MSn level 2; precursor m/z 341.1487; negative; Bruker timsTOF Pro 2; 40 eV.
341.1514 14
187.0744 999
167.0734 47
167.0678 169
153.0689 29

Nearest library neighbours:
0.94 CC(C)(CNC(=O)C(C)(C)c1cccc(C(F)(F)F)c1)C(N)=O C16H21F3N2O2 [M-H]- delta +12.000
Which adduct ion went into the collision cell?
[M-H]-
So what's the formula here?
C17H21F3N2O2
Structure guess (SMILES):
CC(C)(CNC(=O)CNC(=O)C1CC1)c1cccc(C(F)(F)F)c1
